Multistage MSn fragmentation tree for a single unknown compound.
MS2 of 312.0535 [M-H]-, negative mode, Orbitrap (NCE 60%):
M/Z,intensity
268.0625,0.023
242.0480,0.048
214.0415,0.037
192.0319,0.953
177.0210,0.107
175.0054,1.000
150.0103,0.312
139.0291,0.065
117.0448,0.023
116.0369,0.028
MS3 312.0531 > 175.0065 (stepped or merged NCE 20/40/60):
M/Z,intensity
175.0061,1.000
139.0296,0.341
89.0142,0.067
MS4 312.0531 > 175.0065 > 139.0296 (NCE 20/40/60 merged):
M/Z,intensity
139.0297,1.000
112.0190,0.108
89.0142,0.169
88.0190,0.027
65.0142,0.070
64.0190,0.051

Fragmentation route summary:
C16H11ClN3O2- -(C7H7NO2)-> C9H4ClN2- -(ClH)-> C9H3N2-
Q: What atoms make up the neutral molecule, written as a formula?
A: C16H12ClN3O2
Q: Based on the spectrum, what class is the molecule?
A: Pyrazoles
Q: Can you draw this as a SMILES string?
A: Nc1c(-c2ccc(Cl)cc2)cnn1-c1ccc(C(=O)O)cc1
